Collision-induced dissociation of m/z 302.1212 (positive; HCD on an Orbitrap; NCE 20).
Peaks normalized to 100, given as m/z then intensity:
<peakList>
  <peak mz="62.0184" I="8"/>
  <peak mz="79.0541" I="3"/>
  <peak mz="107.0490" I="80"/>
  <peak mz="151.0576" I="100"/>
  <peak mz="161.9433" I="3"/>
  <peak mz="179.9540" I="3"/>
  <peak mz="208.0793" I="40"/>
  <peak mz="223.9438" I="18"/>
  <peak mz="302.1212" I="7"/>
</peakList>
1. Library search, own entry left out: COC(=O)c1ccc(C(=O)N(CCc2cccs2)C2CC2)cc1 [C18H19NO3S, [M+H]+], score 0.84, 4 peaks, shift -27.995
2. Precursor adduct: [M+H-H2O]+
3. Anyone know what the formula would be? C17H21NO3S
4. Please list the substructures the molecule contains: amide, alcohol, furan, thiophene
5. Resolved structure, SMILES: O=C(NCCC(O)c1ccco1)C1(c2cccs2)CCCC1
